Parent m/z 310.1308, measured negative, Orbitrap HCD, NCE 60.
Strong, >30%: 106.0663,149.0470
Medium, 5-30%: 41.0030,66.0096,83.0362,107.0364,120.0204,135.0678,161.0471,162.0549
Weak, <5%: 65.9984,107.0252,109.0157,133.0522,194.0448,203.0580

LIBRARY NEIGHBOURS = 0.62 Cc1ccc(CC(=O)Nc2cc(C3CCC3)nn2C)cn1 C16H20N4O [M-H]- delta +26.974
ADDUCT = [M-H]-
FORMULA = C16H17N5O2
FRAGMENTS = 161.0471 C7H5N4O-; 149.0470 C6H5N4O-; 120.0204 C5H2N3O-; 106.0663 C7H8N-; 41.0030 C2HO-
GROUPS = amide; benzene ring; pyrimidine
SMILES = Cc1ccc(NC(=O)CCc2c(C)nc3nc[nH]n3c2=O)cc1
